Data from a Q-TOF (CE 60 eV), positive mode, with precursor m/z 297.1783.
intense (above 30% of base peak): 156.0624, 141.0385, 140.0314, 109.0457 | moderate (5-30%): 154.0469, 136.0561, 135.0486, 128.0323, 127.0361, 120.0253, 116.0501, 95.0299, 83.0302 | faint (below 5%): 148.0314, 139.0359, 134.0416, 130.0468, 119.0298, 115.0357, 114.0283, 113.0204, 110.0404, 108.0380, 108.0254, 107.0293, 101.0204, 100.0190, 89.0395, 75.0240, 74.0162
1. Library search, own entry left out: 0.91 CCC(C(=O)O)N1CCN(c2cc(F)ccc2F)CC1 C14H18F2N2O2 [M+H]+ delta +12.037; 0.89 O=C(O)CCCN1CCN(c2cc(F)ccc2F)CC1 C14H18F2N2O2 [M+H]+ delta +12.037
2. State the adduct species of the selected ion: [M+H]+
3. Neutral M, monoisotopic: 296.1700
4. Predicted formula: C16H22F2N2O
5. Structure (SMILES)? CN(CC(=O)NC1CCCCCC1)c1c(F)cccc1F
